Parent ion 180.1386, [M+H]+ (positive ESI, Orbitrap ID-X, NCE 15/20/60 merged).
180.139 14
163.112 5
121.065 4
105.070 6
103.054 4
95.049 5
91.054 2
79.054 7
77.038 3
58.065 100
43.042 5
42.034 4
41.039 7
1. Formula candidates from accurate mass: C11H17NO (+1.7 ppm), C8H18FNO2 (-4.7 ppm)
2. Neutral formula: C11H17NO
3. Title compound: Mexiletine
4. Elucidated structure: Cc1cccc(C)c1OCC(C)N
